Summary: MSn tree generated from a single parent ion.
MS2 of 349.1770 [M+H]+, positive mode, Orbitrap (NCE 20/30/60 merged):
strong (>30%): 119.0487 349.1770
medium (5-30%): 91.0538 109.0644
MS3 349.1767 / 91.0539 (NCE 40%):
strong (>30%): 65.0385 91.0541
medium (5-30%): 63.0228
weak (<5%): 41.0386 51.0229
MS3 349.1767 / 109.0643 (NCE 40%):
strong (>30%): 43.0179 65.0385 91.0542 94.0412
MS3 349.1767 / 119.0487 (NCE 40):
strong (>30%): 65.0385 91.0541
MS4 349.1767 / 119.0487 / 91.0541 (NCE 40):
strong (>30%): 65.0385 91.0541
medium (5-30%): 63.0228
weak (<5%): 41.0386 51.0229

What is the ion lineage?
C19H21N6O+, minus C12H14N6O gives C7H7+
C19H21N6O+, minus C11H14N6 gives C8H7O+, minus CO gives C7H7+
- Elemental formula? C19H20N6O
- Deduced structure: Cc1ccccc1C(=O)N1CCN(c2cc(-n3cccn3)ncn2)CC1
